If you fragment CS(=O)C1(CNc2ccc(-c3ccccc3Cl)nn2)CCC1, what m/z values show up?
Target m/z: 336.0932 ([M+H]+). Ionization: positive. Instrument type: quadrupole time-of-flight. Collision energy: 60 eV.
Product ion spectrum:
{"peak_list": [[107.061, 66], [111.000, 56, "C6H4Cl+"], [115.055, 65], [136.008, 100], [149.016, 23], [177.032, 43], [178.031, 50], [189.022, 66, "C10H6ClN2+"], [206.048, 22, "C10H9ClN3+"], [208.087, 31, "C13H10N3+"], [243.056, 23], [244.065, 46, "C13H11ClN3+"]]}
